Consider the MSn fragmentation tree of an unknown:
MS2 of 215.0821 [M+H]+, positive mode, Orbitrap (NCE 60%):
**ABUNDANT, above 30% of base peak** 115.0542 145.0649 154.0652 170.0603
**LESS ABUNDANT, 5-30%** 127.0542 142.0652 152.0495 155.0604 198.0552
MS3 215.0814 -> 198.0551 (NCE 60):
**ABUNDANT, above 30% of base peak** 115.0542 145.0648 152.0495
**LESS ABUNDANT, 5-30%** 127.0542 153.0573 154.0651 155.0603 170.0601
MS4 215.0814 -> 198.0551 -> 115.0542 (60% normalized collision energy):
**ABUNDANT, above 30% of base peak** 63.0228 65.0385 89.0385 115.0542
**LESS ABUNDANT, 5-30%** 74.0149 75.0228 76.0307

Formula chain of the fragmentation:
C12H11N2O2+ -(H3N)-> C12H8NO2+
Based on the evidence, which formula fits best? C12H10N2O2. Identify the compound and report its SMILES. Nc1ncc(C(=O)O)cc1-c1ccccc1.
